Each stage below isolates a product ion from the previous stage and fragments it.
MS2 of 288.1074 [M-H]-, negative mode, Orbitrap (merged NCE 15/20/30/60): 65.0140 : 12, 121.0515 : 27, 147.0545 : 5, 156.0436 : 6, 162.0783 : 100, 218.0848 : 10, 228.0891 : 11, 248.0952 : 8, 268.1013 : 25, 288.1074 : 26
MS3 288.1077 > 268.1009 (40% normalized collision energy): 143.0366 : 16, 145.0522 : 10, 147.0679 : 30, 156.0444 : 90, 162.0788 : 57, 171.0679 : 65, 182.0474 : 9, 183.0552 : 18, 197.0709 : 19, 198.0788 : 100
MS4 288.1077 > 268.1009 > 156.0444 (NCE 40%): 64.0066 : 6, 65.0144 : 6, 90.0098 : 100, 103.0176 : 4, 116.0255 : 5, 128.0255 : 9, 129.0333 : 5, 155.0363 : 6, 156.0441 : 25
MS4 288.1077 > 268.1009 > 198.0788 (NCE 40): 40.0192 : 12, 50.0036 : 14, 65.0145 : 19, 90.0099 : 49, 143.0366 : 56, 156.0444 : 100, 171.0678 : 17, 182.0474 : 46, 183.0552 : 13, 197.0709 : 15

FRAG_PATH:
C11H13F3N5O- -(FH)-> C11H12F2N5O- -(C3H8F2NO)-> C8H4N4-
Based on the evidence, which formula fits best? C11H14F3N5O. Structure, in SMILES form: Cc1nc(NC(CO)CC(F)(F)F)c2cnn(C)c2n1.
